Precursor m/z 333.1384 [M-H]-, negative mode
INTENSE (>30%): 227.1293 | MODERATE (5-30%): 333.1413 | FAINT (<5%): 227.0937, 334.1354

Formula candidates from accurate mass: C15H24ClFN2O3 (-0.8 ppm), C13H20F2N4O4 (+1.2 ppm), C16H22N4O2S (-2.0 ppm), C21H19FN2O (-7.4 ppm); 55 CHNOPSFCl formulas within 10 ppm. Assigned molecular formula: C16H22N4O2S. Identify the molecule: 1-(2-methanesulfonylethyl)-3-(5-phenyl-1H-1,2,4-triazol-3-yl)piperidine. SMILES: CS(=O)(=O)CCN1CCCC(c2n[nH]c(-c3ccccc3)n2)C1. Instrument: Bruker timsTOF Pro 2. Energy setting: 20 eV. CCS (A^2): 205.0.
